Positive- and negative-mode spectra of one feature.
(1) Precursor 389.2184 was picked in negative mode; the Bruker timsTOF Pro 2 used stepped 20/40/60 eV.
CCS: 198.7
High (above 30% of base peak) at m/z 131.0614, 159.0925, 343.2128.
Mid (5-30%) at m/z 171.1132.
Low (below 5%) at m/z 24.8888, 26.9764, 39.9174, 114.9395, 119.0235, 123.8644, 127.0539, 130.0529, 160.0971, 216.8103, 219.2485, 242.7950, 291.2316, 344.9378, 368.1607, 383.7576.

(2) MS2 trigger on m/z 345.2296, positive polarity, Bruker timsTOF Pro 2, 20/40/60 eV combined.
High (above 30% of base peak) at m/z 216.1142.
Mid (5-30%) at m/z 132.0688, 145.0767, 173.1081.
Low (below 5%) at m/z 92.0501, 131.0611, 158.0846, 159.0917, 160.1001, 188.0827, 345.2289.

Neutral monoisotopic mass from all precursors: 344.2202 from 389.2184 as [M+HCOO]-; 344.2223 from 345.2296 as [M+H]+.
What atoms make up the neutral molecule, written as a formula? C19H28N4O2. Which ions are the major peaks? from the [M+HCOO]- precursor, 343.2128 C19H27N4O2-; 171.1132 C8H15N2O2-; 159.0925 C10H11N2-; 131.0614 C8H7N2-. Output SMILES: O=C(NCCc1nc2ccccc2n1CC)N1CCOC(C)(CC)C1.
